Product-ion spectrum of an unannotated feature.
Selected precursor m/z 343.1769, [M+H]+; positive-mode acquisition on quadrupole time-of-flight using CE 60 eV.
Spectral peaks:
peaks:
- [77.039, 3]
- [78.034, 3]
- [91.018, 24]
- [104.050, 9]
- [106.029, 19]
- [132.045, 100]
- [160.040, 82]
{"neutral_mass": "342.1692", "formula": "C18H22N4O3", "rdbe": "10", "smiles": "Cc1nc2c(C(=O)N3CCC(N4CCCNC4=O)CC3)cccc2o1"}
